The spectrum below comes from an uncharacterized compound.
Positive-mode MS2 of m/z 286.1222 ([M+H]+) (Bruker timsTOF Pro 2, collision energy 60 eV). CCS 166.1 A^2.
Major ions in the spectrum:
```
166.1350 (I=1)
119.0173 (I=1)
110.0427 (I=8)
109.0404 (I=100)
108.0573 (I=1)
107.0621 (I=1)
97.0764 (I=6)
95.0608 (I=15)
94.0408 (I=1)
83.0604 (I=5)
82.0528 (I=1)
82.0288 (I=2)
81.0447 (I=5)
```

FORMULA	C12H19N3O3S
SMILES	CCCN(C(=O)c1ccnn1C)C1CCS(=O)(=O)C1
